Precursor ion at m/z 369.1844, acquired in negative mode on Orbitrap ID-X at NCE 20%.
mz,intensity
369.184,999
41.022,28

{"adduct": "[M-H]-", "neutral_mass": "370.1917", "candidate_formulas": "C19H23FN6O (-0.2 ppm), C11H24F6N6O (+0.3 ppm), C19H31FN2S2 (+1.1 ppm), C18H36ClFS2 (-3.8 ppm), C17H28FN4O2P (-4.6 ppm); 32 CHNOPSFCl formulas within 5 ppm", "formula": "C19H23FN6O", "rdbe": "11", "groups": "methoxy, benzene ring, piperidine, pyrazole, pyrimidine, aryl fluoride", "smiles": "COc1ccc2c(NC3CCCN(c4cc(C)nn4C)C3)ncnc2c1F", "name": "N-[1-(1,3-dimethyl-1H-pyrazol-5-yl)piperidin-3-yl]-8-fluoro-7-methoxyquinazolin-4-amine"}
